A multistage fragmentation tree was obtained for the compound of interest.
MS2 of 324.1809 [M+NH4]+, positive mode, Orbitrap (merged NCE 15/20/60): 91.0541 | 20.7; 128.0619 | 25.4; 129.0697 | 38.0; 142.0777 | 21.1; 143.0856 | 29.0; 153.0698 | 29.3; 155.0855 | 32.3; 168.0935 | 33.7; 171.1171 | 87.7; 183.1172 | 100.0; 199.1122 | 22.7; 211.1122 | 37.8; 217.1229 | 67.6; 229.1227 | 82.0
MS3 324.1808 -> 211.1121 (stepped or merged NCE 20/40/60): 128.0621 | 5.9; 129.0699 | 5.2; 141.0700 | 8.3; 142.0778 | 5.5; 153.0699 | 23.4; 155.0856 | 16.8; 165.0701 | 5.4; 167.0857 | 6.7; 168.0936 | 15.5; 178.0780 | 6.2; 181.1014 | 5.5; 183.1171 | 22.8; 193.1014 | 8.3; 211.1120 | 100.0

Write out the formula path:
C17H26NO5+ -(C2H11NO4)-> C15H15O+
Top-ranked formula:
C17H22O5
NP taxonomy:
Terpenoids > Sesquiterpenoids > Germacrane sesquiterpenoids
2D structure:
C=C1C(=O)OC2C=C(COC(C)=O)CCC=C(CO)CCC12
Identified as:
Perymeniolide
Producer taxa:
Perymenium mendezii, Dicoma tomentosa, Dicoma schinzii, among others
